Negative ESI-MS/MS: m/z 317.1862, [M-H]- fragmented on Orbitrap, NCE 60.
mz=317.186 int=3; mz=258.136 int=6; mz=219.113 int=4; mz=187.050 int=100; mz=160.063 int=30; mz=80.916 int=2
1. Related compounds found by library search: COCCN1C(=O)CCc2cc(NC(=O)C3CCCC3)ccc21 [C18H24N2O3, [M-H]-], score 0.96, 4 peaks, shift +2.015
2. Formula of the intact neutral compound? C18H26N2O3
3. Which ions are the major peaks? 258.136 C15H18N2O2-, 187.050 C10H7N2O2-, 160.063 C9H8N2O-
4. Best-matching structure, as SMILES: COCCN1C(=O)CCc2cc(NC(=O)CC(C)(C)C)ccc21
5. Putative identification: N-[1-(2-METHOXYETHYL)-2-OXO-1,2,3,4-TETRAHYDROQUINOLIN-6-YL]-3,3-DIMETHYLBUTANAMIDE
